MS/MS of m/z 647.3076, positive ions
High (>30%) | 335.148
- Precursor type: [2M+Na]+
- Assigned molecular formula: C17H20N4O2
- Assign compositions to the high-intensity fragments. 335.148 C17H20N4NaO2+
- Which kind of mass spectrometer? Bruker timsTOF Pro 2
- Which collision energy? 40 eV
- Collision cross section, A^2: 260.0
